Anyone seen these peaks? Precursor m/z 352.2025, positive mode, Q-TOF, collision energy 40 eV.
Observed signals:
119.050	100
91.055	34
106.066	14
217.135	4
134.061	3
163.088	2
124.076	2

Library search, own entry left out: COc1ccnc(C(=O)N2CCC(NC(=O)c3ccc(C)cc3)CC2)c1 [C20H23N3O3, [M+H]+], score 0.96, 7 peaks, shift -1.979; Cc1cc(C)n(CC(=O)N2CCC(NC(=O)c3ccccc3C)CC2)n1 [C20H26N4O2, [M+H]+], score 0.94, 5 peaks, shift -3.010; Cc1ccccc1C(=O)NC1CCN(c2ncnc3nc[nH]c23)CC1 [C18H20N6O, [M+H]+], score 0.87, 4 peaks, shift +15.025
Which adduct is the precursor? [M+H]+
Candidate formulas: C15H31Cl2N5 (-1.2 ppm), C21H25N3O2 (+1.6 ppm), C19H24F3N3 (+8.5 ppm), C26H25N (-9.9 ppm); 34 CHNOPSFCl formulas within 10 ppm
What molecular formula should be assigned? C21H25N3O2
What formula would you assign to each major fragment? 217.135 C13H17N2O+; 119.050 C8H7O+; 106.066 C7H8N+; 91.055 C7H7+
double_bond_equivalents: 11
Proposed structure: CCc1ccnc(C(=O)N2CCC(NC(=O)c3ccccc3C)CC2)c1
